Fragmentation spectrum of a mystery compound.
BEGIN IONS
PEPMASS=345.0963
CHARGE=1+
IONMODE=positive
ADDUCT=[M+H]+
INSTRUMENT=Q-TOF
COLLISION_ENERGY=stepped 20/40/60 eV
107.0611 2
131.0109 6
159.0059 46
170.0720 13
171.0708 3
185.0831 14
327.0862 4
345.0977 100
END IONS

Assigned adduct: [M+H]+. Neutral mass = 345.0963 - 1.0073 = 344.0890 Da.
Accurate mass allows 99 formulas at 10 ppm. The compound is C17H11F3N4O (+1.5 ppm, 13 rings plus double bonds).
Fragment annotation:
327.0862 C17H10F3N4+, loss of water (H2O)
159.0059 C7H2F3O+, loss of C10H10N4
131.0109 C6H2F3+, loss of C11H10N4O
In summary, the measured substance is O=C(Nc1ccc(Nc2ncccn2)cc1)c1c(F)cc(F)cc1F, of composition C17H11F3N4O.
